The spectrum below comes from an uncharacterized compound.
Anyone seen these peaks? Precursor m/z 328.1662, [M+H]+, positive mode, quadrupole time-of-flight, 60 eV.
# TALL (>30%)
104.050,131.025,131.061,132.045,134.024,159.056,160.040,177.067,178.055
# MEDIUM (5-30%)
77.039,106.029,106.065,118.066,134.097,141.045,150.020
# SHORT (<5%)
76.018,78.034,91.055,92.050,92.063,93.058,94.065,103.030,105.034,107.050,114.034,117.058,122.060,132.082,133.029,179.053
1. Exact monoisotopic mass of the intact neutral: 327.1583
2. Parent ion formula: C18H22N3O3+
3. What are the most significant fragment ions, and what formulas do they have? 178.055 C12H6N2+; 177.067 C9H9N2O2+; 160.040 C9H6NO2+; 159.056 C9H7N2O+; 132.045 C8H6NO+; 131.061 C8H7N2+; 131.025 C7H3N2O+; 104.050 C7H6N+
4. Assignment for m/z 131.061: C8H7N2+
5. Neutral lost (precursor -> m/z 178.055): C6H16NO3
6. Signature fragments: 77.039 = phenyl
7. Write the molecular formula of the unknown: C18H21N3O3
8. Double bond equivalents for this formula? 10
9. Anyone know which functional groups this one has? amide; lactam; aniline nitrogen; benzene ring; furan
10. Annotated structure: CC(CNc1ccccc1)NC(=O)c1coc2c1C(=O)NCCC2
11. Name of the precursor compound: 4-oxo-N-[1-(phenylamino)propan-2-yl]-4H,5H,6H,7H,8H-furo[3,2-c]azepine-3-carboxamide
